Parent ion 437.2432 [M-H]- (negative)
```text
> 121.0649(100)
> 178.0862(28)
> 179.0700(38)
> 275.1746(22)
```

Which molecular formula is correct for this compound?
C26H34N2O4
Structural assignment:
Cc1ccc(C)c(OCC(=O)NC2CCCCC2NC(=O)COc2cc(C)ccc2C)c1
Instrument:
Orbitrap ID-X
Energy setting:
30% (normalized)
